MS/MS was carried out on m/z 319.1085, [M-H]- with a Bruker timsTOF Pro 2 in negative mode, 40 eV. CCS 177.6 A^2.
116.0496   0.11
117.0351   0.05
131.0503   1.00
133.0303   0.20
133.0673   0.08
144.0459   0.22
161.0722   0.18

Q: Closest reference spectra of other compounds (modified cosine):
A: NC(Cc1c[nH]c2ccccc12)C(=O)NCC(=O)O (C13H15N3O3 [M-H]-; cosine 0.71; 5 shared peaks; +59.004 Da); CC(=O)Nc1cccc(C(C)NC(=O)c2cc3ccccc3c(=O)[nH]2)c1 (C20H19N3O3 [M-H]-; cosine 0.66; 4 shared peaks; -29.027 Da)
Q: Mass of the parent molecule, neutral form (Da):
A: 320.1161
Q: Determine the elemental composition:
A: C19H16N2O3
Q: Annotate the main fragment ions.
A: 161.0722 C9H9N2O-, 144.0459 C9H6NO-, 131.0503 C9H7O-
Q: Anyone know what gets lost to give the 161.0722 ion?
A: C10H6O2
Q: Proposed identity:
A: (2S)-1-(2-methyl-1-benzofuran-3-carbonyl)-2,3-dihydro-1H-indole-2-carboxamide
Q: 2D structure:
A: Cc1oc2ccccc2c1C(=O)N1c2ccccc2CC1C(N)=O
